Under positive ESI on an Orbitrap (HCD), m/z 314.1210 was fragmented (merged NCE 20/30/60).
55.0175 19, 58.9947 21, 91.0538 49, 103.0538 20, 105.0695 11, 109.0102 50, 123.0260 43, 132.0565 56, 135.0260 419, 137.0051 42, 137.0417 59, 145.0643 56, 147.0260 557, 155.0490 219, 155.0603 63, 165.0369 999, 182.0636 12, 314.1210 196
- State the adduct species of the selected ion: [M+H-H2O]+
- Candidate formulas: C12H20F3NO6 (0.0 ppm), C18H21NO3S (+0.2 ppm), C8H19F2N7O3S (+1.4 ppm), C11H21N7OS2 (-1.8 ppm), C10H25N3O5S2 (+2.2 ppm); 28 CHNOPSFCl formulas within 5 ppm
- What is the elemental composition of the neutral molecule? C18H21NO3S
- Exam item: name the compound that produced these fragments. 2-(ethylsulfanyl)-N-[(4-hydroxy-4,5,6,7-tetrahydro-1-benzofuran-4-yl)methyl]benzamide
- Inferred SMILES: CCSc1ccccc1C(=O)NCC1(O)CCCc2occc21
